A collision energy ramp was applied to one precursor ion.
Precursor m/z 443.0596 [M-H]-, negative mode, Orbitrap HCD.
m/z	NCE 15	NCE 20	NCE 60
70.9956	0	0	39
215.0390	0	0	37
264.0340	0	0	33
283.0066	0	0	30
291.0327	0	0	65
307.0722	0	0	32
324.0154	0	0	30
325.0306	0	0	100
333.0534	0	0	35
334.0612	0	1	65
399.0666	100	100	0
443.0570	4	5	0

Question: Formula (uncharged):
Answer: C20H17ClN4O4S
Question: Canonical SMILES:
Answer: COC(=O)CC1N=C(c2ccc(Cl)cc2)c2c(sc(C(=O)O)c2C)-n2c(C)nnc21
Question: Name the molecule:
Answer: PROTAC BET-binding moiety 2
